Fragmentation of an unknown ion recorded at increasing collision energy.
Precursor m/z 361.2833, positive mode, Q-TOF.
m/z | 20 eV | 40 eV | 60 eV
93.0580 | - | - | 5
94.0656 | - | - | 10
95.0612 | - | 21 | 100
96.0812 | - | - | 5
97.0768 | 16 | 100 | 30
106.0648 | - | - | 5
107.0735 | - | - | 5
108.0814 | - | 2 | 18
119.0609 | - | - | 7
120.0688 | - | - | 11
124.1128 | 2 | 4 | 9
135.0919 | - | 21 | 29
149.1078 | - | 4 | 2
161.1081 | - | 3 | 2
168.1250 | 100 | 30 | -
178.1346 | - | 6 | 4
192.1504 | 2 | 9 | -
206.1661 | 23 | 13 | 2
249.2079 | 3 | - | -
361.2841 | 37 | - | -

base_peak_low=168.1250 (C7H14N5+); base_peak_high=95.0612 (C5H7N2+)
Ion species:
[M+H]+
Assign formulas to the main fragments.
206.1661 C12H20N3+, 168.1250 C7H14N5+, 135.0919 C8H11N2+, 120.0688 C7H8N2+, 108.0814 C7H10N+, 97.0768 C5H9N2+, 95.0612 C5H7N2+
Give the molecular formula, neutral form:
C18H32N8
Which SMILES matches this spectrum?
CCCn1nnnc1CN(C)CC1CCCN(CC)C1c1cnn(C)c1
